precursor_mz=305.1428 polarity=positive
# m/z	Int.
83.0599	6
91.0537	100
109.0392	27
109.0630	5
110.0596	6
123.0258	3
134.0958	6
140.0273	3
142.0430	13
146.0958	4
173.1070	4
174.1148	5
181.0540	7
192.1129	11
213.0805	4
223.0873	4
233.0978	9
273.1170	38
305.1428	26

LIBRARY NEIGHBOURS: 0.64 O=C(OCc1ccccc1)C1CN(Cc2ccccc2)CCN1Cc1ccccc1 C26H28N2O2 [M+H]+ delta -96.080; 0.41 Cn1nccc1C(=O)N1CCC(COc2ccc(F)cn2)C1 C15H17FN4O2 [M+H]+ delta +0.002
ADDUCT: [M+H]+
NEUTRAL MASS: 304.1358
CANDIDATE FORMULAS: C15H20N4OS (-0.9 ppm), C10H20F4N4S (+3.4 ppm), C8H17FN10S (+4.2 ppm); 17 CHNOPSFCl formulas within 5 ppm
FORMULA: C15H20N4OS
FRAGMENTS: 273.1170 C14H17N4S+, 181.0540 C7H9N4S+, 174.1148 C11H14N2+, 146.0958 C10H12N+, 142.0430 C5H8N3S+, 134.0958 C9H12N+, 91.0537 C7H7+, 83.0599 C4H7N2+
DIAGNOSTIC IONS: 91.0537 = benzyl/tropylium
SMILES: COCc1nsc(N2CCN(Cc3ccccc3)CC2)n1
NAME: 1-benzyl-4-[3-(methoxymethyl)-1,2,4-thiadiazol-5-yl]piperazine
INSTRUMENT: Orbitrap ID-X
COLLISION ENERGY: 30% (normalized)
